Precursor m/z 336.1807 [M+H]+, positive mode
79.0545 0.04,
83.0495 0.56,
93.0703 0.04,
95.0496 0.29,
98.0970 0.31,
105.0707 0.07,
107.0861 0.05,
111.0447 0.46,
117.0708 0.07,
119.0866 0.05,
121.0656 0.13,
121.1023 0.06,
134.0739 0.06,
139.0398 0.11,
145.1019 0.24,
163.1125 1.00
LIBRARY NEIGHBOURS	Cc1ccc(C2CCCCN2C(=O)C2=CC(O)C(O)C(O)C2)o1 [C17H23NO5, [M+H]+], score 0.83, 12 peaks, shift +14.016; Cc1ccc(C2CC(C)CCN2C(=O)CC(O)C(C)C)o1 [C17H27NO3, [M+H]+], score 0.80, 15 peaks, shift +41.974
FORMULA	C18H25NO5
FRAGMENTS	163.1125 C11H15O+, 111.0447 C6H7O2+, 83.0495 C5H7O+
GROUPS	amide, alcohol, piperidine, furan
SMILES	c1cc(C2CC(C)CCN2C(=O)C2=CC(O)C(O)C(O)C2)oc1C
INSTRUMENT	Bruker timsTOF Pro 2
COLLISION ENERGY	40 eV
CCS	180.1
